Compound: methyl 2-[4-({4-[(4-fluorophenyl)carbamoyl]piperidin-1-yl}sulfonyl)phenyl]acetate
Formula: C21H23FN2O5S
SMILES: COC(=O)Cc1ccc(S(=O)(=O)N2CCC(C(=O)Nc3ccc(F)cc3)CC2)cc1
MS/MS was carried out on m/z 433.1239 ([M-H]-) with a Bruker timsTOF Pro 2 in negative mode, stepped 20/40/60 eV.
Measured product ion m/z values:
**Strong [>30%]** 228.0342 [C9H10NO4S-] / 433.1242 [C21H22FN2O5S-]
**Medium [5-30%]** 104.0504 [C7H6N-] / 110.0414 [C6H5FN-] / 149.0608 [C9H9O2-] / 196.0083 / 213.0231 [C9H9O4S-] / 401.0998 [C20H18FN2O4S-]
**Weak [<5%]** 116.0269 [C8H4O-] / 148.0529 [C9H8O2-] / 164.0478 / 180.9966 [C8H5O3S-]
CCS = 192.9
